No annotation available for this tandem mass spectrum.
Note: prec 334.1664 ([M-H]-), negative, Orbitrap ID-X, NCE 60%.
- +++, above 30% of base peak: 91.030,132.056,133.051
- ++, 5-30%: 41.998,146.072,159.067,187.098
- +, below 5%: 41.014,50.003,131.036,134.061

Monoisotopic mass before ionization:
335.1746
Molecular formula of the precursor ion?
C19H20N5O-
Best-fit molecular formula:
C19H21N5O
What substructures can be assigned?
amide, benzene ring, piperidine
Suggested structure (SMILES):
Cc1ccc(C(=O)N2CCC(Nc3ncnn4cccc34)CC2)cc1
